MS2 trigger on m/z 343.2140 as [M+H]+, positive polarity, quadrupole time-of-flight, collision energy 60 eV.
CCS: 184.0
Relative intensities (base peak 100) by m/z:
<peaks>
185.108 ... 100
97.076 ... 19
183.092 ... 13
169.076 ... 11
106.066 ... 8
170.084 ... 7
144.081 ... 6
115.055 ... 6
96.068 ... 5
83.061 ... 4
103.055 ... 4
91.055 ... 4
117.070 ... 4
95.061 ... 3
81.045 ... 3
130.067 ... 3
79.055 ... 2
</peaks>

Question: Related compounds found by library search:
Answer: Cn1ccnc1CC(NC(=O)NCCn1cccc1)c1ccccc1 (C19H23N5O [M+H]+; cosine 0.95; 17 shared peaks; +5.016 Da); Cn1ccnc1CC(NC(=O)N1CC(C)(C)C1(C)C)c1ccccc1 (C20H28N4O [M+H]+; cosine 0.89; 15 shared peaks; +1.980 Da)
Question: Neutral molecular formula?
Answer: C19H26N4O2
Question: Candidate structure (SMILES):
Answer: Cn1ccnc1CC(NC(=O)NC1(CO)CCCC1)c1ccccc1
